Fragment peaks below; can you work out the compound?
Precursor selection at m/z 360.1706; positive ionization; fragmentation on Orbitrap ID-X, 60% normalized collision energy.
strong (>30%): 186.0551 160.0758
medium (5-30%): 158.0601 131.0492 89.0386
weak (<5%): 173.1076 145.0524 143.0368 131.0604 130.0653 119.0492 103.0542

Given [M+H]+, one obtains M = 360.1706 - 1.0073 = 359.1633 Da.
How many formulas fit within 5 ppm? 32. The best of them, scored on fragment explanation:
C22H21N3O2 -0.1 ppm, 100%
C14H23ClFN7O -0.9 ppm, 91%
C19H22FN3O3 -3.3 ppm, 100%
C20H26NO3P -4.8 ppm, 97%
Fragment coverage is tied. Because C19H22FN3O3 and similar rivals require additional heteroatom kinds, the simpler C22H21N3O2 is chosen (-0.1 ppm; RDBE 14).
Fragments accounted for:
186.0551 C11H8NO2+, loss of C11H14N2
160.0758 C10H10NO+, loss of C12H12N2O
158.0601 C10H8NO+, loss of C12H14N2O
Candidate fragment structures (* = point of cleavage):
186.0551 *C(=O)c1cn(C)c(=O)c2ccccc12
160.0758 *c1cn(C)c(=O)c2ccccc12
158.0601 *c1cn(C)c(=O)c2ccccc12
Pretty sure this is CC(C)n1ccc2c(NC(=O)c3cn(C)c(=O)c4ccccc34)cccc21 - formula checks out as C22H21N3O2.
